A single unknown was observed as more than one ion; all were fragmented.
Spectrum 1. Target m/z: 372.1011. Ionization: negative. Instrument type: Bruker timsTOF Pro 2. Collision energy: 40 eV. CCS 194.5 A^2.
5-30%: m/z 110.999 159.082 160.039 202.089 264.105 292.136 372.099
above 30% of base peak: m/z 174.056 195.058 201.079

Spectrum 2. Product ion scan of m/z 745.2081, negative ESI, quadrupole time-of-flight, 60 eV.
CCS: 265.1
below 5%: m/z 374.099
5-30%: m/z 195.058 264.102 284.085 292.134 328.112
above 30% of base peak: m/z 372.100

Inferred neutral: 373.1084 from 372.1011 as [M-H]-, 373.1077 from 745.2081 as [2M-H]-
formula	C20H20ClNO4
fragments	from the [2M-H]- precursor, 372.100 C20H19ClNO4-; 328.112 C19H19ClNO2-; 292.134 C19H18NO2-; 284.085 C17H15ClNO-; 195.058 C11H12ClO-
smiles	O=C(O)c1ccc(CNC(=O)C2(c3ccccc3Cl)CCOCC2)cc1
